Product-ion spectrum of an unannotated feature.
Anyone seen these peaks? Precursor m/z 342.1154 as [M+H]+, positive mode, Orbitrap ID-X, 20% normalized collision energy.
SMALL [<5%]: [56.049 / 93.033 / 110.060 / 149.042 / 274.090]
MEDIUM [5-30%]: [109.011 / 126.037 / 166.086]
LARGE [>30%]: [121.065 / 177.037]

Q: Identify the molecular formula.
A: C19H19NO3S
Q: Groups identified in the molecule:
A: amide, benzene ring, furan, thiophene
Q: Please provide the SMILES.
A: CC(Oc1ccccc1)C(=O)NCC(c1ccsc1)c1ccco1
